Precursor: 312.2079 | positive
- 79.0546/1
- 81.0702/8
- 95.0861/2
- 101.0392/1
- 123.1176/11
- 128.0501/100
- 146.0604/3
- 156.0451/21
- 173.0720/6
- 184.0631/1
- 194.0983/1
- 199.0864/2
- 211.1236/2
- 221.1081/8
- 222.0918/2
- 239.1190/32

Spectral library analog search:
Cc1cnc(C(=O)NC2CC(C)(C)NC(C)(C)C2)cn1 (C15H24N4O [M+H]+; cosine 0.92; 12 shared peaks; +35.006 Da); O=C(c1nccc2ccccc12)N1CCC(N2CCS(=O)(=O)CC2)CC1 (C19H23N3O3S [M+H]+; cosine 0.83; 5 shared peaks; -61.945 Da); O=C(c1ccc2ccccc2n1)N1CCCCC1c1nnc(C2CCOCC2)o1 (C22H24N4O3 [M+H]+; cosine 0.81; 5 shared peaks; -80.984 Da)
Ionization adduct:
[M+H]+
Neutral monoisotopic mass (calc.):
311.1998
Candidate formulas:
C19H25N3O (+2.8 ppm), C9H26FN9S (-3.1 ppm), C18H30ClNO (-3.1 ppm), C13H30ClN3O3 (+9.8 ppm); 15 CHNOPSFCl formulas within 10 ppm
State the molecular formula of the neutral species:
C19H25N3O
Structure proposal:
CC1(C)CC(NC(=O)c2nccc3ccccc23)CC(C)(C)N1
Instrument:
Bruker timsTOF Pro 2
Energy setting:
40 eV
CCS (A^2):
177.4
